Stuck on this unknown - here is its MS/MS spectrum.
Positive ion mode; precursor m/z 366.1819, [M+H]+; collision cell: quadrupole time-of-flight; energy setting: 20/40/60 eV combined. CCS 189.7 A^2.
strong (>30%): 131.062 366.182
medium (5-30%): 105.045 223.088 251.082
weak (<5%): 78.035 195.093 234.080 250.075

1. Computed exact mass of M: 365.1739
2. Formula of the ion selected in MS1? C21H24N3O3+
3. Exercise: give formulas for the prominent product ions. 251.082 C15H11N2O2+; 223.088 C14H11N2O+; 195.093 C13H11N2+; 131.062 C8H7N2+; 78.035 C5H4N+
4. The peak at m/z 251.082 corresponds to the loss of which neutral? C6H13NO
5. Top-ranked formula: C21H23N3O3
6. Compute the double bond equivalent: 12
7. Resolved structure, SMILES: CC1CN(C(=O)c2cccc(OCc3cn4ccccc4n3)c2)CC1CO
